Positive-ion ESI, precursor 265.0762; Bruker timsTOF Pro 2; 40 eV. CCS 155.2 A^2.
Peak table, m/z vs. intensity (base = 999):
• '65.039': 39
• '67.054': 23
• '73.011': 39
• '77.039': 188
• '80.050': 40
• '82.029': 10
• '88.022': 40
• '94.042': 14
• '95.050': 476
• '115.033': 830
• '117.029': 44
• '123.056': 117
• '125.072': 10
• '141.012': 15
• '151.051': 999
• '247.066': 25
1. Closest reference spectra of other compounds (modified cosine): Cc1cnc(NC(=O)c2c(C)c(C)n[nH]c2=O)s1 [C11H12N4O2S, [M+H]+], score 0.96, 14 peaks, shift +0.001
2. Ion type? [M+H]+
3. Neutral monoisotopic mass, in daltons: 264.0681
4. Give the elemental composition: C11H12N4O2S
5. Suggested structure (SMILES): Cc1csc(NC(=O)c2c(C)c(C)n[nH]c2=O)n1
6. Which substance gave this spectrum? 5,6-dimethyl-N-(4-methyl-1,3-thiazol-2-yl)-3-oxo-2,3-dihydropyridazine-4-carboxamide
